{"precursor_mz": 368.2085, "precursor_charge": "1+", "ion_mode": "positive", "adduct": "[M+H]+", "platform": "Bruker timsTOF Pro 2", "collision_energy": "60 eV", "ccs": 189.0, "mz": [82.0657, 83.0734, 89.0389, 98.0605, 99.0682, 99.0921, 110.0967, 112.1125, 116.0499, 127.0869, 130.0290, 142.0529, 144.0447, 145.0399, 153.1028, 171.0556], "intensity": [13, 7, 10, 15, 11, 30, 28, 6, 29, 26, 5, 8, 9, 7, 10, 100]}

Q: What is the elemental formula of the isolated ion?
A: C20H26N5O2+
Q: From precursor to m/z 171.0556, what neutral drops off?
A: C10H19N3O
Q: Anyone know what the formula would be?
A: C20H25N5O2
Q: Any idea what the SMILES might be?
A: CN1CCC(N2CCC(NC(=O)c3ccnn3-c3ccccc3)CC2)C1=O
